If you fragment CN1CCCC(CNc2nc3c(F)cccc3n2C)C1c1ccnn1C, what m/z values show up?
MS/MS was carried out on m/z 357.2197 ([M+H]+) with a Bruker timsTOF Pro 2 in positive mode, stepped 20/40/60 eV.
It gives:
MAJOR at m/z 357.2203 [C19H26FN6+] 178.0780 [C9H9FN3+].
MODERATE at m/z 326.1783 [C18H21FN5+] 180.1501 [C10H18N3+] 166.0781 [C8H9FN3+] 161.1078 [C10H13N2+] 150.0592 [C8H7FN2+] 149.1079 [C9H13N2+] 137.0514 [C7H6FN2+] 135.0921 [C8H11N2+] 110.0969 [C7H12N+] 95.0607 [C5H7N2+].
Collision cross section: 179.9
